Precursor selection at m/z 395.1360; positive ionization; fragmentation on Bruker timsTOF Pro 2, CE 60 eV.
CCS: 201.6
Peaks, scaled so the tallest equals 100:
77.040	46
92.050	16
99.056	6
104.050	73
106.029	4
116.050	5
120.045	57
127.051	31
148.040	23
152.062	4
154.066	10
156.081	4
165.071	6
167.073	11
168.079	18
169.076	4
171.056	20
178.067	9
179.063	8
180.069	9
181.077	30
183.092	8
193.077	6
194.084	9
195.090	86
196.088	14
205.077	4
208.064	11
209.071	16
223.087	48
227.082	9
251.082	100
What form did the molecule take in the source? [M+H]+. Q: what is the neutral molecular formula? C20H18N4O5. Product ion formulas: 251.082 C15H11N2O2+, 223.087 C14H11N2O+, 77.040 C6H5+. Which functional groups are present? ester; amide; imide; urea; benzene ring; furan; pyrazole. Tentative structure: Cc1ccc(-c2nn(-c3ccccc3)cc2C(=O)OCC(=O)N2CCNC2=O)o1. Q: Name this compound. 2-oxo-2-(2-oxoimidazolidin-1-yl)ethyl 3-(5-methylfuran-2-yl)-1-phenyl-1H-pyrazole-4-carboxylate.
